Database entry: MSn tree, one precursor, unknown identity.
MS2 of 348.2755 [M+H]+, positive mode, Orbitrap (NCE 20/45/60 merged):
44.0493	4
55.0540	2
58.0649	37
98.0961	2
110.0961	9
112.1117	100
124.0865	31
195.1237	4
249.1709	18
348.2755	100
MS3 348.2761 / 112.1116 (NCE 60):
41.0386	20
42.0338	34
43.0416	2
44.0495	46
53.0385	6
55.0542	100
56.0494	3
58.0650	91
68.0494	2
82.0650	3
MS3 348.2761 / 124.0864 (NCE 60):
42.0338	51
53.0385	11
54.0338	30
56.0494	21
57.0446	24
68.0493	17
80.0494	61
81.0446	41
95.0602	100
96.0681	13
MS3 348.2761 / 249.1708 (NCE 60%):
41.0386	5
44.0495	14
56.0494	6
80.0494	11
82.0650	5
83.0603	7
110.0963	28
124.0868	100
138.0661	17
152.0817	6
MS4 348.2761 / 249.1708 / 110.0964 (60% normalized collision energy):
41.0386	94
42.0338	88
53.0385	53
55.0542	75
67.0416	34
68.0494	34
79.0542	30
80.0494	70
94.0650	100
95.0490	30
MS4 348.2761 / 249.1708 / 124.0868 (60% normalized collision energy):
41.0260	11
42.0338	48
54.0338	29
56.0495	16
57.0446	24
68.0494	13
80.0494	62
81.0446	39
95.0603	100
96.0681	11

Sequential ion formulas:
C19H34N5O+, minus C12H20N4O gives C7H14N+
C19H34N5O+, minus C13H24N2O gives C6H10N3+
C19H34N5O+, minus C6H13N gives C13H21N4O+, minus C6H9N3O gives C7H12N+
C19H34N5O+, minus C6H13N gives C13H21N4O+, minus C7H11NO gives C6H10N3+
Formula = C19H33N5O
Smiles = Cc1cc(NC(=O)CN2CCCC(CN3CCCCCC3)C2)n(C)n1
